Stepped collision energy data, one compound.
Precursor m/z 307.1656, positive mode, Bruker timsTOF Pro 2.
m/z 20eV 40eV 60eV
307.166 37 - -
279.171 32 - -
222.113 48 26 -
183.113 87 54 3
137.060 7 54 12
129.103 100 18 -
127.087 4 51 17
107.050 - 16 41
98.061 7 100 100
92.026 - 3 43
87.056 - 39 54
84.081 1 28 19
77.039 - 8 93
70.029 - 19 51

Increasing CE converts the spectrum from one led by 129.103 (C6H13N2O+) to one led by 98.061 (C5H8NO+).
1. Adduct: [M+H]+
2. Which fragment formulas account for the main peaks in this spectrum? 279.171 C15H23N2O3+; 222.113 C12H16NO3+; 183.113 C9H15N2O2+; 137.060 C8H9O2+; 129.103 C6H13N2O+; 127.087 C6H11N2O+; 107.050 C7H7O+; 98.061 C5H8NO+
3. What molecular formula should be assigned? C16H22N2O4
4. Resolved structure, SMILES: CCC1C(=O)NCCN1C(=O)CCOc1ccc(OC)cc1
